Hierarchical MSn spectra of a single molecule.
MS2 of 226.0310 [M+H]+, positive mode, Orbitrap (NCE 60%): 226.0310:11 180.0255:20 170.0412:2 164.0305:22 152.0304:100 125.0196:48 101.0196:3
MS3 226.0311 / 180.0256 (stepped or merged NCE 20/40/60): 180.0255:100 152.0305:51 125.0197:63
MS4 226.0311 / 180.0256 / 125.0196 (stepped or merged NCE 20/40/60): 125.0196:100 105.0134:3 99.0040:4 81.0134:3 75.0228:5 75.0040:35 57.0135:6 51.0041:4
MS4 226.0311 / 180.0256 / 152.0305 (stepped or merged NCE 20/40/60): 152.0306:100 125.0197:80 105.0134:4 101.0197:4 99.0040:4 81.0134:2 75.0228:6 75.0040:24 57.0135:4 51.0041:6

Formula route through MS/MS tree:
C10H6F2NO3+, minus CH2O2 gives C9H4F2NO+, minus C2HNO gives C7H3F2+
C10H6F2NO3+, minus CH2O2 gives C9H4F2NO+, minus CO gives C8H4F2N+
FORMULA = C10H5F2NO3
SMILES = c1c(F)c(F)cc2[nH]cc(C(=O)O)c(=O)c12
NAME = 6,7-difluoro-4-oxo-1,4-dihydroquinoline-3-carboxylic acid
